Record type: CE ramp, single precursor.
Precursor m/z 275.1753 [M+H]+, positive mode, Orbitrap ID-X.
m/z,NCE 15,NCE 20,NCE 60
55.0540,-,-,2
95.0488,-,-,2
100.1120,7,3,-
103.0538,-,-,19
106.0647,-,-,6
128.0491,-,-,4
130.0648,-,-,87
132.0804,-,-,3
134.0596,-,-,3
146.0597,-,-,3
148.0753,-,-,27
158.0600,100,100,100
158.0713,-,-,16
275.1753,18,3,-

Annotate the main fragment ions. 158.0600 C10H8NO+; 130.0648 C9H8N+. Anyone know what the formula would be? C16H22N2O2. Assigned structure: CCC(C)C(CO)NC(=O)c1ccc2ccn(C)c2c1.
